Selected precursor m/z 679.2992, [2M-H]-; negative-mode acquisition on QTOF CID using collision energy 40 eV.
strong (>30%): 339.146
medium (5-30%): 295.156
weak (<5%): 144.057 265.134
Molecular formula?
C18H20N4O3
Annotate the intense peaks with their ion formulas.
339.146 C18H19N4O3-, 295.156 C17H19N4O-, 144.057 C8H6N3-
Structure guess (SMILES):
O=C(O)C1CC2CCCCC2N1C(=O)c1ccc(-n2ccnn2)cc1
